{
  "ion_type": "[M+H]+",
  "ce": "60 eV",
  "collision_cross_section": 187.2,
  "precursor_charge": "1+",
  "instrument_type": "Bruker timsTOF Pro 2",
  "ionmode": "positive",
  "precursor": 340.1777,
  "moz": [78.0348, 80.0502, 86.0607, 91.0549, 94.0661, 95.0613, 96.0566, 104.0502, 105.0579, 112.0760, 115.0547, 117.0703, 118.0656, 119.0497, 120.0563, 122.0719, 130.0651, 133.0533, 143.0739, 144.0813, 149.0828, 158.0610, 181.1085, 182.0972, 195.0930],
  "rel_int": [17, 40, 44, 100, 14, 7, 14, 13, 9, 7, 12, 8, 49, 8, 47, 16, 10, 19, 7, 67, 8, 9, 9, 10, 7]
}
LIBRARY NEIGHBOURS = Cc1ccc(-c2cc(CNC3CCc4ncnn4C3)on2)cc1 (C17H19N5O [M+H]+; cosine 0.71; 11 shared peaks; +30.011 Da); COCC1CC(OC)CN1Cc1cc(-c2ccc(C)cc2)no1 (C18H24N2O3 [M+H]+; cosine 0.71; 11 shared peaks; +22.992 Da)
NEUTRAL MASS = 339.1695
FORMULA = C18H21N5O2
FRAGMENTS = 144.0813 C10H10N+, 120.0563 C6H6N3+, 118.0656 C8H8N+, 91.0549 C7H7+, 86.0607 C4H8NO+
SMILES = COC1CC(c2ncn[nH]2)N(Cc2cc(-c3ccc(C)cc3)no2)C1
